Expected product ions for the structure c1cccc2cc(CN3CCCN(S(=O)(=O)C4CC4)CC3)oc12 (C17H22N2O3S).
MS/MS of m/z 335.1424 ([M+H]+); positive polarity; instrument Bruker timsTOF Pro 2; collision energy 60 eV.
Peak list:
MAJOR (over 30%) at m/z 131.050 [C9H7O+].
MODERATE (5 to 30%) at m/z 77.040 [C6H5+], 103.055 [C8H7+].
MINOR (up to 5%) at m/z 105.034.
